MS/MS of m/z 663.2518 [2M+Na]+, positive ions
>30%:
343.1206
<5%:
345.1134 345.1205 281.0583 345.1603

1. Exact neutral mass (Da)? 320.1307
2. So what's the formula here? C15H20N4O2S
3. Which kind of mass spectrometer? Bruker timsTOF Pro 2
4. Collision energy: 40 eV
5. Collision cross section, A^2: 242.3
